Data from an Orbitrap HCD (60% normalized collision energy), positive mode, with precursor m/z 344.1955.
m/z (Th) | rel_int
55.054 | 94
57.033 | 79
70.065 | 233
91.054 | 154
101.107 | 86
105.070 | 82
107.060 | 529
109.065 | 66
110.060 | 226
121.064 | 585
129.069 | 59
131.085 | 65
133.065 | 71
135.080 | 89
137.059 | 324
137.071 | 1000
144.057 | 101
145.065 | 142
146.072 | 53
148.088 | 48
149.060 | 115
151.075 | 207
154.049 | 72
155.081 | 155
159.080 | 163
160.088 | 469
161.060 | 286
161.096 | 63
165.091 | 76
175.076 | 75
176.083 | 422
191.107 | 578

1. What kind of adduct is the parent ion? [M+H]+
2. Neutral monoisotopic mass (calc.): 343.1896
3. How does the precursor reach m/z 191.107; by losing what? C7H11N3O
4. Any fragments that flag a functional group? 91.054 = benzyl/tropylium, 70.065 = pyrrolinium (proline/pyrrolidine immonium)
5. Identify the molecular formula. C19H25N3O3
6. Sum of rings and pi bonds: 9
7. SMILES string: c1(C2CCCN2Cc2n[nH]c3c2COCC3)ccc(OC)cc1OC
